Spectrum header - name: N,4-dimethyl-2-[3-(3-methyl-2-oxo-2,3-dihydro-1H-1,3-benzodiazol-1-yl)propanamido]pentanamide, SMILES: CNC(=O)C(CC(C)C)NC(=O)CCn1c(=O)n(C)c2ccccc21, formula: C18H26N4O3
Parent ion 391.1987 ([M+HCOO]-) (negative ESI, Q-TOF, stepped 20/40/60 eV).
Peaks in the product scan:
ABUNDANT [30-100%]: 147.056 [C8H7N2O-]
LESS ABUNDANT [5-30%]: 132.034 [C7H4N2O-]	197.128 [C10H17N2O2-]	346.031
LOW ABUNDANCE [0-5%]: 132.031	345.194 [C18H25N4O3-]
Collision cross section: 193.2
